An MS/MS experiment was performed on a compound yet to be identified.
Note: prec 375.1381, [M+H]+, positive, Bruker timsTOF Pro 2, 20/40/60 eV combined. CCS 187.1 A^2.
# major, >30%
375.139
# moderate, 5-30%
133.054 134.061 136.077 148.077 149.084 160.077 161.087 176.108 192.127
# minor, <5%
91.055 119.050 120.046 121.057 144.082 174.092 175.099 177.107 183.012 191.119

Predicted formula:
C19H22N2O4S
Please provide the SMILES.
COc1ccccc1N1CCC(NS(=O)(=O)c2ccc3c(c2)CCO3)C1
